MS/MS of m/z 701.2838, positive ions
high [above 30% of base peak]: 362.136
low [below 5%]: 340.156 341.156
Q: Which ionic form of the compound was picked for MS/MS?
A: [2M+Na]+
Q: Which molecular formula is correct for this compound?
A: C20H21NO4
Q: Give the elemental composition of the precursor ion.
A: C40H42N2NaO8+
Q: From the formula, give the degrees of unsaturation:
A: 11
Q: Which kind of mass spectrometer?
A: Bruker timsTOF Pro 2
Q: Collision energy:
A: 20 eV
Q: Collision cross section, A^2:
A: 296.1
